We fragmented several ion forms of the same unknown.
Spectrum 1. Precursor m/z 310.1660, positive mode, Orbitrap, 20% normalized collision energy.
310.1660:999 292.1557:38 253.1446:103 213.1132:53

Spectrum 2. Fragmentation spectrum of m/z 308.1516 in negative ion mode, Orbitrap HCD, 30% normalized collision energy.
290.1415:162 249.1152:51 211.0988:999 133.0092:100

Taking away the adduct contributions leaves 309.1587 from 310.1660 as [M+H]+, 309.1589 from 308.1516 as [M-H]-.
formula: C17H19N5O
fragments: from the [M+H]+ precursor, 292.1557 C17H18N5+; 253.1446 C15H17N4+; 213.1132 C12H13N4+
smiles: CC1=NOC(CNc2nc(-c3cccnc3)nc3c2CCC3)C1
